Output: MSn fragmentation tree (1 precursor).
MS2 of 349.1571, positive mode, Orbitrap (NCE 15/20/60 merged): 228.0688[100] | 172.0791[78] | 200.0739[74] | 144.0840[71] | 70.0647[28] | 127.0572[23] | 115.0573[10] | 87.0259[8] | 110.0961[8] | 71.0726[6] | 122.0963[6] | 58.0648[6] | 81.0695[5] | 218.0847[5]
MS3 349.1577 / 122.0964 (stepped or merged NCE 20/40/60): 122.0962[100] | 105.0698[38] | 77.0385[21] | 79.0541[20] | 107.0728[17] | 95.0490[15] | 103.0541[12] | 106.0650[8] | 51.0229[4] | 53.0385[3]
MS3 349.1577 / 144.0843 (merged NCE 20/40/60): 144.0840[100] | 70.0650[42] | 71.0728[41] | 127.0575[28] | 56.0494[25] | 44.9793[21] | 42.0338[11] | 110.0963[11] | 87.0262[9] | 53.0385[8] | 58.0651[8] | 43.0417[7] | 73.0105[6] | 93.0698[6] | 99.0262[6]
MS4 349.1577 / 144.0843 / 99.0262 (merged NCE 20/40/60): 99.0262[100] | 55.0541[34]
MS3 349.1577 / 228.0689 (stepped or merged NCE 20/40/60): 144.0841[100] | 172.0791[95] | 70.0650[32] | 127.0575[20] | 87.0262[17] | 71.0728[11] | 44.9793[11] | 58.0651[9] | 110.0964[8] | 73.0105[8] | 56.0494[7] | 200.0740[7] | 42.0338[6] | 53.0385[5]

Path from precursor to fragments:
C18H25N2O3S+, minus C10H13NO3S gives C8H12N+
C18H25N2O3S+, minus C11H11NO3 gives C7H14NS+, minus C2H7N gives C5H7S+
C18H25N2O3S+, minus C8H11N gives C10H14NO3S+
- Which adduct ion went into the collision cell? [M+H]+
- Formula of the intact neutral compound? C18H24N2O3S
- Give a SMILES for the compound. CCC1SC(CC)C(=O)N(CC(=O)Nc2cccc(C)c2C)C1=O
